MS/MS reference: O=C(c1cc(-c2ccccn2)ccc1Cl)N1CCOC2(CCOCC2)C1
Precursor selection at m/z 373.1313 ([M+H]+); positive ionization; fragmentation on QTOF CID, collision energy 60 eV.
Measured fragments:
Major, above 30% of base peak | 188.027
Moderate, 5-30% | 153.058,216.021
CCS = 195.4
